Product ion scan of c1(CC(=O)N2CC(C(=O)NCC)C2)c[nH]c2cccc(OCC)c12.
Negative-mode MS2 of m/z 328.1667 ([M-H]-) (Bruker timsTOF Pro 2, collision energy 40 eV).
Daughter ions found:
98.061 (10), 115.042 (2), 127.087 (13), 144.045 (92), 146.060 (6), 157.049 (100), 171.032 (45), 199.052 (64), 200.060 (16), 227.083 (10)
